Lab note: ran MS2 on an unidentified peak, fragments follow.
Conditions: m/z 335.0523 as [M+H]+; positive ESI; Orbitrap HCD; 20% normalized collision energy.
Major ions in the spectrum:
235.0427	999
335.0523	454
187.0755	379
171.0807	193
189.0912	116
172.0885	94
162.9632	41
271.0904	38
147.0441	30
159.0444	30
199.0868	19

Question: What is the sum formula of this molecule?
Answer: C15H14N2O3S2
Question: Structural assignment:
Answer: O=S(=O)(Nc1nccs1)c1ccc(OCC)c2ccccc12
